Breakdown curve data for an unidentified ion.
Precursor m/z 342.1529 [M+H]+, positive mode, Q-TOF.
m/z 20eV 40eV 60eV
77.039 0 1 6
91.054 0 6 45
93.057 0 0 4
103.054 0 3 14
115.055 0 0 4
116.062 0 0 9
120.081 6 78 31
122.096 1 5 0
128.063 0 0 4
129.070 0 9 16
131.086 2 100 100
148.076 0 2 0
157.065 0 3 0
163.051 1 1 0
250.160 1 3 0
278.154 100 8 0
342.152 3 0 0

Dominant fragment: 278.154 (C19H20NO+) at low energy, 131.086 (C10H11+) at high energy.
Molecular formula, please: C20H23NO2S. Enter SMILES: Cc1c(CS(C)=O)cccc1NC(=O)C1CCCc2ccccc21.
